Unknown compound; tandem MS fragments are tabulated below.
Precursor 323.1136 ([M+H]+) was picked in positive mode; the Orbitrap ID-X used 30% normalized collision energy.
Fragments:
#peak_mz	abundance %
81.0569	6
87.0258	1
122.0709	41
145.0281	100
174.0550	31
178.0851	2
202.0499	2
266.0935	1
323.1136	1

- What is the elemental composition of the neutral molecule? C17H14N4O3
- Report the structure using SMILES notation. Cn1cccc1-c1noc(CNC(=O)c2cc3ccccc3o2)n1
